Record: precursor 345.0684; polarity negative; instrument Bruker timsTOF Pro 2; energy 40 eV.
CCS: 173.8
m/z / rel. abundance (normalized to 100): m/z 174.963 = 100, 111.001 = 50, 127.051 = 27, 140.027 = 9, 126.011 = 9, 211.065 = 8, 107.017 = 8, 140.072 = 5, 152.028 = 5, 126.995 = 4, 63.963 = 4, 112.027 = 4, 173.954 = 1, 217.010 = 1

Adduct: [M-H]-
Formula: C14H19ClN2O4S
Smiles: CNC(=O)C(C)NC(=O)C(C)(C)S(=O)(=O)c1ccc(Cl)cc1
